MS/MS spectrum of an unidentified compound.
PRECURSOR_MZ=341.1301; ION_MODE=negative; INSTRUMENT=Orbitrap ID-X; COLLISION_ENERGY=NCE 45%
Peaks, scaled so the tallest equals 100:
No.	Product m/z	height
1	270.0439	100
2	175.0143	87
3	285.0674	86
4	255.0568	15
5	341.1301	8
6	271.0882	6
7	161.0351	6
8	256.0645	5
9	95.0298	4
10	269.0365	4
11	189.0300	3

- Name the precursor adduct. [M-H]-
- Give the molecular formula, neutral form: C19H19FN2O3
- Predicted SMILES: CN1C(=O)C(C)(C)COc2cc(NC(=O)c3cccc(F)c3)ccc21
